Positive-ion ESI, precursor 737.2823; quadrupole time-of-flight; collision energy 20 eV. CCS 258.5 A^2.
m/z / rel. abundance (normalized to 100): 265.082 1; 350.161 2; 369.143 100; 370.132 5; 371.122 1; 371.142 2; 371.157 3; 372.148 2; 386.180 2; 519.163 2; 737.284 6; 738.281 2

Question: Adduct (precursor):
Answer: [2M+H]+
Question: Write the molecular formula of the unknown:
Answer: C20H20N2O5
Question: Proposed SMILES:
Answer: C1CN(C(=O)c2cccc(OCC(=O)O)c2)C(c2ccccc2)CC(=O)N1
